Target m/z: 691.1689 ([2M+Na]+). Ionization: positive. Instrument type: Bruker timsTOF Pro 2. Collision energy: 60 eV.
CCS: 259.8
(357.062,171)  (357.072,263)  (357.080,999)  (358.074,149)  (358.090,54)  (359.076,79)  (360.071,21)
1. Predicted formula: C18H14N4OS
